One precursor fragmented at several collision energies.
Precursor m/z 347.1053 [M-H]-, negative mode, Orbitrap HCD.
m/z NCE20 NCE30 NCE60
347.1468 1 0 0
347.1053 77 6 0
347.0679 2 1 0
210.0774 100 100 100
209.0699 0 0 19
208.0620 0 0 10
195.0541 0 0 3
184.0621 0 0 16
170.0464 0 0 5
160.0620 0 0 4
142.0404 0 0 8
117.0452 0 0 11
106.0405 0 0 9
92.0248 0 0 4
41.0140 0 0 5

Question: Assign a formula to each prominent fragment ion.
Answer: 209.0699 C11H7N5-
Question: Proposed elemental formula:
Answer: C18H13FN6O
Question: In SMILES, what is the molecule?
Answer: Cc1c(C(=O)Nc2ccc(F)cc2)cnc2nc(-c3cccnc3)nn12
